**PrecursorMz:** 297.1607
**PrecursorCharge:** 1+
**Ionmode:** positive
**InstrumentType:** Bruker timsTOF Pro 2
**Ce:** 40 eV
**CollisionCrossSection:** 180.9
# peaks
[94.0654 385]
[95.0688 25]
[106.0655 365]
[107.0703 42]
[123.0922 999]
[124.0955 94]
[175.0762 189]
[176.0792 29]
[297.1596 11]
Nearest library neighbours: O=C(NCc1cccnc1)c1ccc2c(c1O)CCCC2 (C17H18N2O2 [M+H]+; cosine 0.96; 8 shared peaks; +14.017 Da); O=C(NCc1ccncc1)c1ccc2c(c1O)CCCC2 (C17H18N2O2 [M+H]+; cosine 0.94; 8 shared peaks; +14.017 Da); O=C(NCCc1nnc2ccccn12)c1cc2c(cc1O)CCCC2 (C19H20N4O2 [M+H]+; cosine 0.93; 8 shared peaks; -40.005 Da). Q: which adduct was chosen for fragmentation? [M+H]+. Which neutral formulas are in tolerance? C18H20N2O2 (+3.2 ppm), C12H22F2N2O4 (-4.5 ppm), C15H24ClF3 (+5.3 ppm), C11H25FN4S2 (+10.0 ppm); 24 CHNOPSFCl formulas within 10 ppm. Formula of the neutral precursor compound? C18H20N2O2. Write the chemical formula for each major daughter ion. 123.0922 C7H11N2+; 106.0655 C7H8N+; 94.0654 C6H8N+. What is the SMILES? Cc1cnccc1CNC(=O)c1ccc2c(c1O)CCCC2.
